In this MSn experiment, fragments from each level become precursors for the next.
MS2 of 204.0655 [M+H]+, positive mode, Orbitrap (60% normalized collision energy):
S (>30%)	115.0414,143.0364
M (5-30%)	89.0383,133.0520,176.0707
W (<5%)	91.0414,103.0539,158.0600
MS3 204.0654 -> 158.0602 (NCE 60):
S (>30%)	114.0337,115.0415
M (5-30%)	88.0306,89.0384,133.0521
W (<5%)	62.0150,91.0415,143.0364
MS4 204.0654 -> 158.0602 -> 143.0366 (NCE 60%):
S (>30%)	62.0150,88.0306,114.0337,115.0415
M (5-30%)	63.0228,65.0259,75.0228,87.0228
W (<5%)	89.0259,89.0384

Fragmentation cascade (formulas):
C11H10NO3+ -(CH2O2)-> C10H8NO+ -(CH3)-> C9H5NO+
Question: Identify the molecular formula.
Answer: C11H9NO3
Question: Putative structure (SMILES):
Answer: COc1nc(C(=O)O)cc2ccccc12
Question: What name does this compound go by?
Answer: 1-methoxyisoquinoline-3-carboxylic acid
